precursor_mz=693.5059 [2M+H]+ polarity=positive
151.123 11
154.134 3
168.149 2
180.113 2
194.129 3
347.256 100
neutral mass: 346.2481
formula: C18H30N6O
fragments: 347.256 C18H31N6O+, 151.123 C9H15N2+
smiles: Cc1nn(C)c(C)c1CC(C)NC(=O)Nc1c(C)nn(C(C)C)c1C
instrument: Bruker timsTOF Pro 2
collision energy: 40 eV
ccs: 264.1
